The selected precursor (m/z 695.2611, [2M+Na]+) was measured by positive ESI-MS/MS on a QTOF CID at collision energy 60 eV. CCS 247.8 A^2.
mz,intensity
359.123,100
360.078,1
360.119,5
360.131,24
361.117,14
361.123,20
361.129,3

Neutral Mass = 336.1353
Formula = C16H21ClN4O2
